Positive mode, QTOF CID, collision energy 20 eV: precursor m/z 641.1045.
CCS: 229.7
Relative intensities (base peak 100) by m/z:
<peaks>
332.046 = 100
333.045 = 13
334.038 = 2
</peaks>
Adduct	[2M+Na]+
Formula	C16H11N3O2S
Fragments	332.046 C16H11N3NaO2S+
